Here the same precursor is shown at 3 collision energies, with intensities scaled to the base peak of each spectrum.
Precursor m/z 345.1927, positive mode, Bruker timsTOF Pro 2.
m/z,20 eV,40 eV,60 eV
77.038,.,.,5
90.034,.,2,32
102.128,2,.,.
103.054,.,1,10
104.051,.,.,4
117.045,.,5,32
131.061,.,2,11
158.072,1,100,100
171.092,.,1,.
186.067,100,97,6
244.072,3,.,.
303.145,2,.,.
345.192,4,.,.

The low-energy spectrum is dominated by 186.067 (C10H8N3O+), the high-energy spectrum by 158.072 (C9H8N3+).
- What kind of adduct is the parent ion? [M+H]+
- Assign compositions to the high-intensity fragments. 186.067 C10H8N3O+; 158.072 C9H8N3+
- Give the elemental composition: C18H24N4O3
- What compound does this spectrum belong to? [bis(propan-2-yl)carbamoyl]methyl 3-(5-methyl-1H-1,2,4-triazol-3-yl)benzoate
- Output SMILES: Cc1nc(-c2cccc(C(=O)OCC(=O)N(C(C)C)C(C)C)c2)n[nH]1
